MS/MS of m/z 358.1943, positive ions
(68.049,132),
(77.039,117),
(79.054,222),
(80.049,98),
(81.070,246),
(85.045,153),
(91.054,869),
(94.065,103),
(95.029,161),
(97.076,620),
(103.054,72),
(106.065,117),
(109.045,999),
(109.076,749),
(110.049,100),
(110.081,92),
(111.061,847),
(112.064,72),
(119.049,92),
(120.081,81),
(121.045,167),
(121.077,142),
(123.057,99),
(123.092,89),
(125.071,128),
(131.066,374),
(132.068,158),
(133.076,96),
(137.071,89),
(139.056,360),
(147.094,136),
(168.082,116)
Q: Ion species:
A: [M+H]+
Q: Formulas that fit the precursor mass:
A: C17H25F2N3O3 (+1.8 ppm), C15H27F4N3S (+2.4 ppm), C15H25ClFN7 (+7.3 ppm), C23H23N3O (+8.2 ppm); 47 CHNOPSFCl formulas within 10 ppm
Q: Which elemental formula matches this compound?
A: C17H25F2N3O3
Q: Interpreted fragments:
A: 131.066 C7H9F2+; 111.061 C7H8F+; 109.076 C6H9N2+; 109.045 C7H6F+; 97.076 C5H9N2+
Q: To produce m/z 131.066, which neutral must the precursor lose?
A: C10H17N3O3
Q: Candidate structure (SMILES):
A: C1(c2cn(C)nc2C)OCCC1NC(=O)C(F)(F)C1(O)CCCCC1
Q: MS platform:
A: Bruker timsTOF Pro 2
Q: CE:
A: 60 eV
Q: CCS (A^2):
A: 185.5
